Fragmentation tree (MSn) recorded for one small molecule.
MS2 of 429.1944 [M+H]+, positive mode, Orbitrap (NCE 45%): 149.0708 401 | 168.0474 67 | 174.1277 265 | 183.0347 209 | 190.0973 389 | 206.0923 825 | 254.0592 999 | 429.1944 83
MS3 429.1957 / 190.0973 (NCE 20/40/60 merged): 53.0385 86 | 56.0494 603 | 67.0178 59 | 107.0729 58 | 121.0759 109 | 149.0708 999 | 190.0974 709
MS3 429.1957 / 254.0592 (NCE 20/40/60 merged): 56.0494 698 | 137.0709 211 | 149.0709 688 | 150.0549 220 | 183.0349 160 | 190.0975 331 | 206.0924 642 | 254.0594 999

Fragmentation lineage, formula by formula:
C22H29N4O3S+, minus C12H17NO2S gives C10H12N3O+
C22H29N4O3S+, minus C12H17N gives C10H12N3O3S+
Q: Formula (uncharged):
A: C22H28N4O3S
Q: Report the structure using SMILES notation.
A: Cc1nnc(-c2c(S(=O)(=O)N3CCC(Cc4ccccc4)CC3)c(C)n(C)c2C)o1
